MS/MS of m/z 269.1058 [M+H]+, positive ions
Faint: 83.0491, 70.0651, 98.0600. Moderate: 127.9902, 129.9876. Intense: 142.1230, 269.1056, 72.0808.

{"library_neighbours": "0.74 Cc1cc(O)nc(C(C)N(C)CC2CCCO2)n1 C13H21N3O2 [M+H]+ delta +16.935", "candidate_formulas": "C8H14F2N4O4 (+0.8 ppm), C13H17ClN2O2 (+2.5 ppm), C11H13F5N2 (-5.1 ppm), C8H17FN4O3S (-7.5 ppm); 23 CHNOPSFCl formulas within 10 ppm", "formula": "C13H17ClN2O2", "fragments": "142.1230 C8H16NO+; 127.9902 C5H3ClNO+; 83.0491 C5H7O+; 72.0808 C4H10N+", "smiles": "O=C(c1cc(Cl)c[nH]1)N(CC1CCOC1)C1CC1", "instrument": "Bruker timsTOF Pro 2", "collision_energy": "20 eV", "ccs": "159.5"}
